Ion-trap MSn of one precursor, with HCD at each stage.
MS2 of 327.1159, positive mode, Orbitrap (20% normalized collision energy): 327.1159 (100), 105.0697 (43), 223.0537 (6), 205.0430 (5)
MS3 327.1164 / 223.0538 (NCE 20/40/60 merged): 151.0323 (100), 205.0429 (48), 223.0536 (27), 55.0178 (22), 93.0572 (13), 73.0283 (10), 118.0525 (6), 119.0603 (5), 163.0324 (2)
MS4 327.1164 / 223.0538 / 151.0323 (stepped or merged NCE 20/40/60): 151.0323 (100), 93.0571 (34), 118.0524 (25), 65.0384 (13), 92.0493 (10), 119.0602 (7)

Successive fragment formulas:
C18H19N2O2S+, minus C8H8 gives C10H11N2O2S+, minus C3H4O2 gives C7H7N2S+
Question: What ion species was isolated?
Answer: [M+H]+
Question: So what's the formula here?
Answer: C18H18N2O2S
Question: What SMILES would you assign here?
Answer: O=C(O)CCn1c(SCCc2ccccc2)nc2ccccc21
Question: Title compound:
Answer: 3-(2-[(2-Phenylethyl)thio]-1H-benzimidazol-1-yl)propanoic acid
